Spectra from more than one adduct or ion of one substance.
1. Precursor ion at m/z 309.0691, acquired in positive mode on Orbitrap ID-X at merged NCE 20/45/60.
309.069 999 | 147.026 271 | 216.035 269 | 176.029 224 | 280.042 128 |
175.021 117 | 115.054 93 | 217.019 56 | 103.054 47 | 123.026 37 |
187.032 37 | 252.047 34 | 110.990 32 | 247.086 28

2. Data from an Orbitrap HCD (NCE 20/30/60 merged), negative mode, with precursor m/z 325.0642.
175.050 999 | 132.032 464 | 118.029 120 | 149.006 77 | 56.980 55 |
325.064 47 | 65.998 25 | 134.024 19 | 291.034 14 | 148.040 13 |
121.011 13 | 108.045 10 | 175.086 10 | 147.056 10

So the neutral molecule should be 326.0724 from 309.0691 as [M+H-H2O]+, 326.0715 from 325.0642 as [M-H]-.
Q: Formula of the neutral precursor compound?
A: C17H14N2O3S
Q: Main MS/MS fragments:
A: from the [M-H]- precursor, 175.050 C9H7N2O2-, 149.006 C8H5OS-, 132.032 C7H4N2O-, 118.029 C7H4NO-
Q: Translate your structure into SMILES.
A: OC(CNc1nc2ccccc2o1)c1ccc(-c2ccco2)s1
